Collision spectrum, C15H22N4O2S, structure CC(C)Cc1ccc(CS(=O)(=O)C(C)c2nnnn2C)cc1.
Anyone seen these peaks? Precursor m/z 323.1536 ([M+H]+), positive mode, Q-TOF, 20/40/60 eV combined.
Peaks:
[77.039,0.02] = C6H5+;[79.054,0.03] = C6H7+;[91.055,0.15] = C7H7+;[103.055,0.03] = C8H7+;[105.070,0.45] = C8H9+;[147.118,1.00] = C11H15+;[258.184,0.12]
Ion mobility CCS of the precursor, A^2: 172.0
